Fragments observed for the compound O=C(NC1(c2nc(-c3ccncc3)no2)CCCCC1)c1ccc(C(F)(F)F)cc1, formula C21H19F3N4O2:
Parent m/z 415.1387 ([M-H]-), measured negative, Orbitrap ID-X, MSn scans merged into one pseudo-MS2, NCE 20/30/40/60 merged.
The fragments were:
peaks:
  - [41.9982, 100, "CNO-"]
  - [68.9957, 2, "CF3-"]
  - [145.0270, 32, "C7H4F3-"]
  - [268.0953, 19, "C14H13F3NO-"]
  - [415.1381, 75, "C21H18F3N4O2-"]
